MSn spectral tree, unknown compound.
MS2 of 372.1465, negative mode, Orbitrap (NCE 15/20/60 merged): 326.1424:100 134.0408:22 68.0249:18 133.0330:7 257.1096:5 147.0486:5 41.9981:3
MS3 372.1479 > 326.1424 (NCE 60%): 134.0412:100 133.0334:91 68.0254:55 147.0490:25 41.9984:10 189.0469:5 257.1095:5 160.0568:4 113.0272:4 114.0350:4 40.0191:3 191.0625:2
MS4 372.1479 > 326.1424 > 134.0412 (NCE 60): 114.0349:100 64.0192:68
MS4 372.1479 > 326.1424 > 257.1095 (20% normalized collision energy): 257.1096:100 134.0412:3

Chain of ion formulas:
C18H19FN5O3- -(CH2O2)-> C17H17FN5O- -(C9H12N4O)-> C8H5FN-
C18H19FN5O3- -(CH2O2)-> C17H17FN5O- -(C2H3N3)-> C15H14FN2O-
{"adduct": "[M+HCOO]-", "formula": "C17H18FN5O", "smiles": "O=C(c1cc2cc(F)ccc2[nH]1)N1CCCC(Cn2ccnn2)C1"}
